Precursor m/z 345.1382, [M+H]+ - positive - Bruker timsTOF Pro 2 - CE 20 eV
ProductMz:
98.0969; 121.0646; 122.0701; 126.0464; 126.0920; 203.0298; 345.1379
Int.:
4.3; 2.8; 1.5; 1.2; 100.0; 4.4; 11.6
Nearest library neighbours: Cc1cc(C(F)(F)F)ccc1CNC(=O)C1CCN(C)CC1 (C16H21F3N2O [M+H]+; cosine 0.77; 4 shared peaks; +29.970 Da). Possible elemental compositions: C17H20N4O2S (+0.7 ppm), C10H25N4O5PS (+7.5 ppm), C10H21FN4O8 (-9.9 ppm); 72 CHNOPSFCl formulas within 10 ppm. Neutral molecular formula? C17H20N4O2S. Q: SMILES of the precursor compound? c1(-c2nc(CC(=O)NC3CC3N3CCOCC3)cs2)ccccn1.
